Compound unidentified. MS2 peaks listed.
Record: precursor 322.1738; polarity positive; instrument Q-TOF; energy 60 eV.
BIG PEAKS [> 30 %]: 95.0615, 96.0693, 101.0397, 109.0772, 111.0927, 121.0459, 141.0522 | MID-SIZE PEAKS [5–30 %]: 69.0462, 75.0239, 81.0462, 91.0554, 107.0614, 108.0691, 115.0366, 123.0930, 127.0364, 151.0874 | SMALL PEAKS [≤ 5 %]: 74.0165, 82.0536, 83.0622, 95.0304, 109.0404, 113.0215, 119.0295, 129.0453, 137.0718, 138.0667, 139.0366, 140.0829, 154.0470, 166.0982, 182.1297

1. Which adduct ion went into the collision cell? [M+H]+
2. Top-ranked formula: C17H21F2N3O
3. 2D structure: CC(C)c1nccn1CC(=O)N(C)C(C)c1ccc(F)c(F)c1
